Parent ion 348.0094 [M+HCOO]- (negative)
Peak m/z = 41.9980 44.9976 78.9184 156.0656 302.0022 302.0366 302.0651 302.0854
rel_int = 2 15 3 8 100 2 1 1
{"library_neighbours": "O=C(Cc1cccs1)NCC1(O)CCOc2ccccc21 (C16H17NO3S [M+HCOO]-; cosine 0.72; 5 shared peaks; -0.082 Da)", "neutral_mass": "303.0106", "formula": "C11H14BrNO4", "fragments": "302.0022 C11H13BrNO4-", "neutral_losses": "CH2O2 (formic acid from the adduct) to 302.0022", "rdbe": "5", "groups": "amide, alcohol, furan, aryl bromide", "smiles": "O=C(NCC1(O)CCOCC1)c1ccc(Br)o1", "instrument": "Orbitrap ID-X", "collision_energy": "20% (normalized)"}
